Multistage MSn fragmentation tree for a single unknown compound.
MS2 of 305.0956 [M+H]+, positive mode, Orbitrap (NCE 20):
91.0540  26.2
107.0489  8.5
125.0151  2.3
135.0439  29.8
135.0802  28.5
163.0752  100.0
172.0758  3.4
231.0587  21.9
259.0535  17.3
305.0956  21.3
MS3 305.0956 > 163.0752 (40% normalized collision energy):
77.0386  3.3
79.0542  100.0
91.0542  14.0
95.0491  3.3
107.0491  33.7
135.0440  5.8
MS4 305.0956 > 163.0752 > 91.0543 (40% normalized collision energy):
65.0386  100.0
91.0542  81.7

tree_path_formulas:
C15H17N2O3S+ -(C5H6N2OS)-> C10H11O2+ -(C3H4O2)-> C7H7+
1. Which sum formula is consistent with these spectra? C15H16N2O3S
2. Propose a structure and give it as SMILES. Cc1cc(=O)nc(SC(C(=O)OCC)c2ccccc2)[nH]1
3. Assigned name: ETHYL 2-[(4-HYDROXY-6-METHYLPYRIMIDIN-2-YL)SULFANYL]-2-PHENYLACETATE
